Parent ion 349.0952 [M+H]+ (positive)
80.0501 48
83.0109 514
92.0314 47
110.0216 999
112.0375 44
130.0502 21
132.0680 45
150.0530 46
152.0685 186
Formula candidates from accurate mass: C18H13ClN6 (-3.2 ppm), C13H15F3N4O2S (+3.3 ppm), C12H17ClF4N2O3 (+4.4 ppm), C12H23ClFO6P (-7.3 ppm); 109 CHNOPSFCl formulas within 10 ppm
What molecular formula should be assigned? C13H15F3N4O2S
Q: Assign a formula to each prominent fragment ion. 152.0685 C6H9F3N+, 110.0216 C3H3F3N+, 83.0109 C2H2F3+
m/z 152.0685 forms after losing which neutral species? C7H7N3O2S
Predicted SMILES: N#Cc1cc(S(N)(=O)=O)ccc1NC1CCN(CC(F)(F)F)C1
Instrument: Bruker timsTOF Pro 2
CE: 60 eV
CCS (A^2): 176.4
